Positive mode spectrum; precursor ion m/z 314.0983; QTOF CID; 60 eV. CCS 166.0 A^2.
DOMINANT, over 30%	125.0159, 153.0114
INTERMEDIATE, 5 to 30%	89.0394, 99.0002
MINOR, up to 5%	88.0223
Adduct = [M+H]+
Formula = C15H20ClNO2S
Fragments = 153.0114 C8H6ClO+; 125.0159 C7H6Cl+; 89.0394 C7H5+
Groups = amide; benzene ring; aryl chloride
Smiles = N1(C(=O)c2ccc(C)cc2Cl)CCS(=O)C(C)(C)CC1
